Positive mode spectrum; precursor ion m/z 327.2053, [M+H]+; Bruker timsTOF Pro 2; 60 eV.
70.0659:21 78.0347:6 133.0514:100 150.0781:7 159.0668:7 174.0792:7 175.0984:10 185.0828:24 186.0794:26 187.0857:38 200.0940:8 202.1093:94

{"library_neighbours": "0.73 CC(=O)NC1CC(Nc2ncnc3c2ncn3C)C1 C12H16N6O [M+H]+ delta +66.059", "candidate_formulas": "C12H30N4O4S (-2.3 ppm), C16H22N8 (+3.9 ppm), C10H27FN8OS (-9.9 ppm), C19H31ClO2 (-9.9 ppm); 25 CHNOPSFCl formulas within 10 ppm", "formula": "C16H22N8", "diagnostic_ions": "70.0659 = pyrrolinium (proline/pyrrolidine immonium)", "groups": "pyrrolidine, pyrazole, pyrimidine", "smiles": "CC(C)Cn1cnnc1C1CCCN1c1ncnc2c1cnn2C"}
